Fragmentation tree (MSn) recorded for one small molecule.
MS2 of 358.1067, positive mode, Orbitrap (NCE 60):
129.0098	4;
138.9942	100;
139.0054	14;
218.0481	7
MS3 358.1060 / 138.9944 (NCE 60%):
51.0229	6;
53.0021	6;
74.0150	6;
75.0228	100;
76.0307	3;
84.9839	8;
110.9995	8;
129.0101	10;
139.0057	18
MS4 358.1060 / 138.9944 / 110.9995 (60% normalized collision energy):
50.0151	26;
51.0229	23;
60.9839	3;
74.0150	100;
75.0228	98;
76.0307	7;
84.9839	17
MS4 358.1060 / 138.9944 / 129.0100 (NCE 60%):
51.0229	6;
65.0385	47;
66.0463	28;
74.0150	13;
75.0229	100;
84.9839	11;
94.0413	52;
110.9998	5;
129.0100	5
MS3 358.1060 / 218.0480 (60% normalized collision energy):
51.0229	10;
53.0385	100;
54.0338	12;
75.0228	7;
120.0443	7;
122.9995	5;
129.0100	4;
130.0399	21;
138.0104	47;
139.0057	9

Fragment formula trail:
C17H17ClN5O2+, minus C10H13N5O gives C7H4ClO+, minus CO gives C6H4Cl+
C17H17ClN5O2+, minus C6H8N2O2 gives C11H9ClN3+
{"adduct": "[M+H]+", "formula": "C17H16ClN5O2", "smiles": "Cc1cc(NC(=O)c2ccccc2Cl)n(-c2nc(=O)c(C)c(C)[nH]2)n1"}
